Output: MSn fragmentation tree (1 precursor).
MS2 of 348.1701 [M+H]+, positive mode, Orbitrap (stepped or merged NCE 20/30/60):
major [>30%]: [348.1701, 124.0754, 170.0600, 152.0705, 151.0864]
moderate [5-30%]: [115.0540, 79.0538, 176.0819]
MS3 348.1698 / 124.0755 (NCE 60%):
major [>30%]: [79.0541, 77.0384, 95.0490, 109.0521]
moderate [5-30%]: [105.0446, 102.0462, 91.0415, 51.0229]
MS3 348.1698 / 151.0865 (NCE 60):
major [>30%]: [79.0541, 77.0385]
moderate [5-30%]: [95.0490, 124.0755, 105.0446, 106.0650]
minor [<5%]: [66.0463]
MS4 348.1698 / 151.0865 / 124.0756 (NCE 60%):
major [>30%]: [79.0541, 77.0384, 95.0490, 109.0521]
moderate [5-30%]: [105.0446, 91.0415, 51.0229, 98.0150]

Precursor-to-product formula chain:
C21H22N3O2+, minus C13H11NO gives C8H11N2O+, minus CHN gives C7H10NO+
Question: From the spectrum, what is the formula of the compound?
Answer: C21H21N3O2
Question: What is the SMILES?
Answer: c1(C(=O)NN=Cc2c(OCC)ccc3ccccc23)ccc(CC)cn1
